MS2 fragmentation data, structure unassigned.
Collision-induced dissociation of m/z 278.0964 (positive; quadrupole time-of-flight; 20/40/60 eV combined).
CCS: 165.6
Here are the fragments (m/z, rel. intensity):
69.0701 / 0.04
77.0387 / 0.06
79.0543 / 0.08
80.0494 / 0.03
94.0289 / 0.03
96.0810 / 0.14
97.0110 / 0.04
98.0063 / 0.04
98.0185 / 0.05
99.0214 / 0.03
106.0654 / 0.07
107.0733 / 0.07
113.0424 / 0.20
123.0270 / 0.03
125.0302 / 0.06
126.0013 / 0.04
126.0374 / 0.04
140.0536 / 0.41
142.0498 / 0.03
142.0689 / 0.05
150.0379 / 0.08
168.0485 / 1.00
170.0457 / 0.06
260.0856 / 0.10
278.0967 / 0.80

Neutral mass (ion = [M+H]+): 278.0964 - 1.0073 = 277.0891 Da.
A 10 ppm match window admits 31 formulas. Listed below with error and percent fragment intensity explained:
C10H16FN3O3S -1.9 ppm, 93%
C13H15N3O2S +2.3 ppm, 96%
C11H20NO3PS -3.7 ppm, 94%
C8H16ClN7S +5.3 ppm, 91%
On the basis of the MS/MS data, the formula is C13H15N3O2S (+2.3 ppm; 8 rings and double bonds).
MS2 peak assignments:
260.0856 C13H14N3OS+, loss of water (H2O)
168.0485 C8H10NOS+, loss of C5H6N2O
150.0379 C8H8NS+, loss of C5H8N2O2
142.0689 C7H12NS+, loss of C6H4N2O2
140.0536 C7H10NS+, loss of C6H6N2O2
126.0374 C6H8NS+, loss of C7H8N2O2
125.0302 C6H7NS+, loss of C7H9N2O2
Suggested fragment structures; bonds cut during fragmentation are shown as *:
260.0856 *c1cccnc1NC(=O)c1scnc1C(C)(C)C
168.0485 *C(=O)c1scnc1C(C)(C)C
142.0689 *c1scnc1C(C)(C)C
140.0536 *c1scnc1C(C)(C)C
Everything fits C(C)(C)(C)c1ncsc1C(=O)Nc1ncccc1O, a C13H15N3O2S molecule.
